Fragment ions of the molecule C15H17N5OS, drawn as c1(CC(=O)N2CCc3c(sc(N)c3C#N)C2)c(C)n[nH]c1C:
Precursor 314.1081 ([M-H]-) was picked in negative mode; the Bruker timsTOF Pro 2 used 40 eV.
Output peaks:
Tall (over 30%) | 150.026 [C7H6N2S-], 149.018 [C7H5N2S-]
Medium (5 to 30%) | 287.097 [C14H15N4OS-], 161.017 [C8H5N2S-], 123.015 [C6H5NS-], 122.007 [C6H4NS-], 117.046 [C7H5N2-], 115.030
Short (up to 5%) | 260.086 [C13H14N3OS-], 214.099
CCS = 173.1
